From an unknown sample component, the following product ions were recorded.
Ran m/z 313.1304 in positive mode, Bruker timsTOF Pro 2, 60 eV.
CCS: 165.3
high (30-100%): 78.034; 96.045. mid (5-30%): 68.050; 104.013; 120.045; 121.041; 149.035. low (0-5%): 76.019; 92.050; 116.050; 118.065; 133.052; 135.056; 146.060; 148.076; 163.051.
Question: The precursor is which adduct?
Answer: [M+H]+
Question: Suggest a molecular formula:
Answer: C16H16N4O3
Question: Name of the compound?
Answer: 5-[3-(pyridin-3-yloxy)pyrrolidine-1-carbonyl]pyridine-2-carboxamide
Question: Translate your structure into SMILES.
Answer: NC(=O)c1ccc(C(=O)N2CCC(Oc3cccnc3)C2)cn1
